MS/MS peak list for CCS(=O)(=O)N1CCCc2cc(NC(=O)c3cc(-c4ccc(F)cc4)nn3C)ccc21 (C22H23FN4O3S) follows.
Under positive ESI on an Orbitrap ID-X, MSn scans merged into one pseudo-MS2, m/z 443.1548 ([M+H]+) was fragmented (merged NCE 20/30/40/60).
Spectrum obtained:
moderate (5-30%): 107.0290 134.0400 145.0759 173.0710 175.0667. intense (30-100%): 147.0915 177.0823 203.0615 335.1302 349.1455 350.1533 443.1542.
